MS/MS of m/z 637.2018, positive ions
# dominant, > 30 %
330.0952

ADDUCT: [2M+Na]+
FORMULA: C15H17NO6
FRAGMENTS: 330.0952 C15H17NNaO6+
INSTRUMENT: Bruker timsTOF Pro 2
COLLISION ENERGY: 40 eV
CCS: 244.2
